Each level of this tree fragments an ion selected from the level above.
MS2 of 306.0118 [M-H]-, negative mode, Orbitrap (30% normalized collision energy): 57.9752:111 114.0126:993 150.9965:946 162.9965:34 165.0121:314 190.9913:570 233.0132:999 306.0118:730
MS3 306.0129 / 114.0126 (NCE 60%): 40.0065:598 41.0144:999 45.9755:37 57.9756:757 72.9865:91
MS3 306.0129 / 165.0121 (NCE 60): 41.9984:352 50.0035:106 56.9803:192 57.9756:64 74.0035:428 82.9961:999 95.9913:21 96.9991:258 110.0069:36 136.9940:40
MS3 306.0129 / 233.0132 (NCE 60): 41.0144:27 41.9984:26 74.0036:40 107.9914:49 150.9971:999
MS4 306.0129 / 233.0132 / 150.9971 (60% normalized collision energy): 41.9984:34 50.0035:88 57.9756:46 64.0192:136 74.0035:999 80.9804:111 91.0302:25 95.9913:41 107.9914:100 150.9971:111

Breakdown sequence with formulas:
C11H8N5O2S2-, minus C8H4N2O2S gives C3H4N3S-
C11H8N5O2S2-, minus C4H3N3OS gives C7H5N2OS-
- So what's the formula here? C11H9N5O2S2
- Elucidated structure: Cc1nnc(NC(=O)Cn2cnc3sccc3c2=O)s1
